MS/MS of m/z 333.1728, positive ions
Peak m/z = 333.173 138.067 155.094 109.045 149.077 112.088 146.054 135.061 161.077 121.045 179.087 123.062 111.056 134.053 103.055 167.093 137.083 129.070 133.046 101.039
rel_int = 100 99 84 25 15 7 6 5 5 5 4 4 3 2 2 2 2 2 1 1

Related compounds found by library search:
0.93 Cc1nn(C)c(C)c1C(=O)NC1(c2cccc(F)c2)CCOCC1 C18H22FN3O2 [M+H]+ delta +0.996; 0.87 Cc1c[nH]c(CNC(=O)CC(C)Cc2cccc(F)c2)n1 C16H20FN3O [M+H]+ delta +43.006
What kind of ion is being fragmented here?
[M+H]+
Which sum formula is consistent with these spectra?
C17H21FN4O2
Fragment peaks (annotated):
149.077 C10H10F+, 112.088 C5H10N3+, 109.045 C7H6F+
Q: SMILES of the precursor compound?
Cc1nn(C)c(N)c1C(=O)NC1(c2cccc(F)c2)CCOCC1
What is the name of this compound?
5-amino-N-[4-(3-fluorophenyl)oxan-4-yl]-1,3-dimethyl-1H-pyrazole-4-carboxamide
Instrument:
Bruker timsTOF Pro 2
Which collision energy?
stepped 20/40/60 eV
CCS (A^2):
184.0
